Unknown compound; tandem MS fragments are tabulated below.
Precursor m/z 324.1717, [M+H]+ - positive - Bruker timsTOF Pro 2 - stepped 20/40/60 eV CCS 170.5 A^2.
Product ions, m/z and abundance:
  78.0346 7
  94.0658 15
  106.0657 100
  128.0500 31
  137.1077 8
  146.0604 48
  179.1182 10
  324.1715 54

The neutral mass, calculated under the [M+H]+ assumption, is 324.1717 - 1.0073 = 323.1644 Da.
10 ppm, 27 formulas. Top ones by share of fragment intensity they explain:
C16H22FN3O3 -0.3 ppm, 97%
C17H26NO3P -1.9 ppm, 88%
C19H21N3O2 +3.2 ppm, 97%
C16H25N3O2S -7.2 ppm, 97%
C12H18FN9O +8.0 ppm, 97%
Rather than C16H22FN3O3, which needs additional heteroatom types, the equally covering C19H21N3O2 is selected (+3.2 ppm, RDBE 11).
Going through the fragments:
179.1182 C10H15N2O+, loss of C9H7NO
146.0604 C9H8NO+, loss of C10H14N2O
128.0500 C9H6N+, loss of C10H16N2O2
106.0657 C7H8N+, loss of C12H14N2O2
94.0658 C6H8N+, loss of C13H14N2O2
Q: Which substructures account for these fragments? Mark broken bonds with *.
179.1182 *CC(=O)N(C)CCc1ccccn1
146.0604 *C1CC(=O)Nc2ccccc21
106.0657 *CCc1ccccn1
94.0658 *Cc1ccccn1
These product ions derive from CN(CCc1ccccn1)C(=O)CC1CC(=O)Nc2ccccc21, molecular formula C19H21N3O2.
